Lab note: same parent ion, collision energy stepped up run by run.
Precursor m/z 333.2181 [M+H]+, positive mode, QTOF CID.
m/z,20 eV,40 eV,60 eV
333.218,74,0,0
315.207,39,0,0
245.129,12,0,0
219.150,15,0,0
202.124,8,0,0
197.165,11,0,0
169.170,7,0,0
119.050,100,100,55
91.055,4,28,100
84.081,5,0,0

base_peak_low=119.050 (C8H7O+); base_peak_high=91.055 (C7H7+)
{"fragments": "315.207 C19H27N2O2+; 245.129 C14H17N2O2+; 219.150 C13H19N2O+; 197.165 C11H21N2O+; 119.050 C8H7O+; 91.055 C7H7+", "formula": "C19H28N2O3", "smiles": "C(C)CC(C)(O)C(=O)NC1CCN(C(=O)c2ccc(C)cc2)CC1"}
